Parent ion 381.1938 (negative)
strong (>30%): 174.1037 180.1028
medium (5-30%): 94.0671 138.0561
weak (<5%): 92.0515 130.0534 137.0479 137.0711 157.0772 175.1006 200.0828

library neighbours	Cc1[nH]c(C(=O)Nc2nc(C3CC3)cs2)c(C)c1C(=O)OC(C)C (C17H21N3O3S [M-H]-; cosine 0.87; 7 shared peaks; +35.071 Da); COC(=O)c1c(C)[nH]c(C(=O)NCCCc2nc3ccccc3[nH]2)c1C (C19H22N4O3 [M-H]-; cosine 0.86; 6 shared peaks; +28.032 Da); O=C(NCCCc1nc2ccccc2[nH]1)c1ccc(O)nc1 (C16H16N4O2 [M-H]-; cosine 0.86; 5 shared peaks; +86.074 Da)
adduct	[M-H]-
formula	C21H26N4O3
fragments	180.1028 C10H14NO2-, 174.1037 C10H12N3-, 94.0671 C6H8N-
rdbe	11
smiles	Cc1[nH]c(C(=O)NCCCc2nc3ccccc3[nH]2)c(C)c1C(=O)OC(C)C
instrument	Bruker timsTOF Pro 2
collision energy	40 eV
ccs	201.9
